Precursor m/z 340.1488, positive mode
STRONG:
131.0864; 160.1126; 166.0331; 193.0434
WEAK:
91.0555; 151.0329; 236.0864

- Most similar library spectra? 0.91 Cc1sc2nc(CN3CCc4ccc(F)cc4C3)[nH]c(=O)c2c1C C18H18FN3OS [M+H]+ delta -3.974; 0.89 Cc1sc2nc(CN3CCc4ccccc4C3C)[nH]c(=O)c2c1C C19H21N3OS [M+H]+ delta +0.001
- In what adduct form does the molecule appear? [M+H]+
- How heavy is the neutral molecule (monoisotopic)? 339.1405
- Formulas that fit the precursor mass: C19H21N3OS (+2.9 ppm), C13H23F2N3O3S (-3.8 ppm), C19H18FN3O2 (+9.5 ppm); 52 CHNOPSFCl formulas within 10 ppm
- What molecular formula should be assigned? C19H21N3OS
- Which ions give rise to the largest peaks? 193.0434 C9H9N2OS+; 160.1126 C11H14N+; 131.0864 C10H11+
- Informative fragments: 91.0555 = benzyl/tropylium
- Proposed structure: Cc1sc2nc(CN3Cc4ccccc4CC3C)[nH]c(=O)c2c1C
- Putative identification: 5,6-dimethyl-2-[(3-methyl-1,2,3,4-tetrahydroisoquinolin-2-yl)methyl]-3H,4H-thieno[2,3-d]pyrimidin-4-one
- Which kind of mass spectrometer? Bruker timsTOF Pro 2
- Which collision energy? 40 eV
- Collision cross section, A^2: 183.7
